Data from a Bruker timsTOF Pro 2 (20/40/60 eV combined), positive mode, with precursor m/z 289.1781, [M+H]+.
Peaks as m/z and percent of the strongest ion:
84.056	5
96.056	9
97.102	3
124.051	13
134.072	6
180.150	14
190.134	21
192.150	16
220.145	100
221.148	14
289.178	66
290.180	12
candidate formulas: C12H25N4O2P (-2.4 ppm), C13H25ClN4O (-3.0 ppm), C14H20N6O (+3.3 ppm); 15 CHNOPSFCl formulas within 10 ppm
formula: C14H20N6O
fragments: 220.145 C12H18N3O+; 192.150 C11H18N3+; 190.134 C11H16N3+; 180.150 C10H18N3+; 124.051 C5H6N3O+
groups: amide; pyrazole
smiles: O=C(Cn1cncn1)Nc1cc(C2CCCCCC2)[nH]n1
